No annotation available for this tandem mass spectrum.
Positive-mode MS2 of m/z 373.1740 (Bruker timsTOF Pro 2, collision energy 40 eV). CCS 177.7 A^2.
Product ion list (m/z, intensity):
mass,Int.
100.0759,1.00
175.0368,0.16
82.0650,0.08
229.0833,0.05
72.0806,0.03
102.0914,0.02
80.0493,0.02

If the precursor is [M+H]+, then M = 373.1740 - 1.0073 = 372.1667 Da.
The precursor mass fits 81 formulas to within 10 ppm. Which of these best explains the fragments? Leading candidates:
C18H23F3N2O3 +1.7 ppm, 100%
C16H20N8O3 +2.4 ppm, 100%
C20H24N2O5 -4.8 ppm, 100%
C16H20N8O3 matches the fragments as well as C18H23F3N2O3; still, the formula is C18H23F3N2O3 (+1.7 ppm, RDBE 7).
Annotated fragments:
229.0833 C12H12F3O+, loss of C6H12N2O2
175.0368 C8H6F3O+, loss of C10H18N2O2
100.0759 C5H10NO+, loss of C13H14F3NO2
82.0650 C5H8N+, loss of C13H16F3NO3
72.0806 C4H10N+, loss of C14H14F3NO3
Substructures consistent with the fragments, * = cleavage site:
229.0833 *CC1(c2cccc(OC(F)(F)F)c2)CCC1
100.0759 *C1NCCOC1C
82.0650 *NCC1(*)CCC1
This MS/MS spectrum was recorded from CC1OCCNC1C(=O)NCC1(c2cccc(OC(F)(F)F)c2)CCC1, which has the formula C18H23F3N2O3.
